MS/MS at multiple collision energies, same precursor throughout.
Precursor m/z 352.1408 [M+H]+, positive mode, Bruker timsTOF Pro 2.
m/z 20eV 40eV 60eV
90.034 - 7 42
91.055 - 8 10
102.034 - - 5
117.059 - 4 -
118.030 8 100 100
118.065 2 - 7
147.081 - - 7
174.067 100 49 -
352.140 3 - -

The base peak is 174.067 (C9H8N3O+) when the collision energy is low and 118.030 (C7H4NO+) when it is high.
Fragments: 174.067 C9H8N3O+; 118.030 C7H4NO+; 90.034 C6H4N+
Formula: C18H17N5O3
Smiles: CCn1nnc2cc(C(=O)N3CC(C(N)=O)Oc4ccccc43)ccc21
Name: 4-(1-ethyl-1H-1,2,3-benzotriazole-5-carbonyl)-3,4-dihydro-2H-1,4-benzoxazine-2-carboxamide
